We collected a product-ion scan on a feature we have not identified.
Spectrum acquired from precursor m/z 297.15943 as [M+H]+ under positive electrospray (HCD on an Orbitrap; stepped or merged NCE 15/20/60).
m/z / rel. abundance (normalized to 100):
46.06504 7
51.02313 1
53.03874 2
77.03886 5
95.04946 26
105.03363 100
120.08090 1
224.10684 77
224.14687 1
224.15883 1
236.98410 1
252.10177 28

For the [M+H]+ case the neutral comes to 297.15943 - 1.0073 = 296.1522 Da.
Even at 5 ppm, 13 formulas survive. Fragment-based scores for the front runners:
C8H18F2N8O2 +0.3 ppm, 56%
C18H20N2O2 -1.1 ppm, 99%
C13H21ClN6 +1.8 ppm, 89%
C11H17FN8O +4.1 ppm, 88%
C15H21FN2O3 -5.0 ppm, 68%
Since C18H20N2O2 explains more fragment intensity than any rival, it was chosen (-1.1 ppm, RDBE 10).
The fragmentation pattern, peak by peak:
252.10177 C16H14NO2+, loss of dimethylamine or ethylamine (C2H7N)
224.10684 C15H14NO+, loss of C3H7NO
105.03363 C7H5O+, loss of C11H16N2O; benzoyl
77.03886 C6H5+, loss of C12H16N2O2; phenyl
46.06504 C2H8N+, loss of C16H13NO2
Identified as CCNC(=O)C(Cc1ccccc1)NC(=O)c1ccccc1 (molecular formula C18H20N2O2).
This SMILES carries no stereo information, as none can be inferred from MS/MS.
